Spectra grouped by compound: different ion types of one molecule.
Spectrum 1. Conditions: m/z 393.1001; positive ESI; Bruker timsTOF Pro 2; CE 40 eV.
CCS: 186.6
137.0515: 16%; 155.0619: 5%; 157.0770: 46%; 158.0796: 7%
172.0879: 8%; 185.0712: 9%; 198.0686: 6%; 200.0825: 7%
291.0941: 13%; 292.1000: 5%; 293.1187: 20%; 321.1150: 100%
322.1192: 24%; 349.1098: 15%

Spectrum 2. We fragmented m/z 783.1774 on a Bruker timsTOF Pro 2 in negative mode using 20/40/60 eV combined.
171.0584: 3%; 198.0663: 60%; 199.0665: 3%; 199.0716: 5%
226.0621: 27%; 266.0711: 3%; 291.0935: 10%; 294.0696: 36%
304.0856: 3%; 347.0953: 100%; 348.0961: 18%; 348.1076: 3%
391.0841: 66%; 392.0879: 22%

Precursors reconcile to 392.0928 from 393.1001 as [M+H]+; 392.0923 from 783.1774 as [2M-H]-.
Assigned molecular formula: C20H13FN4O4. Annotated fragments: from the [2M-H]- precursor, 347.0953 C19H12FN4O2-. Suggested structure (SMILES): O=C1CCC2(C(=O)O)N1c1ccccc1-c1nc(=O)c(-c3ccc(F)cc3)nn12.
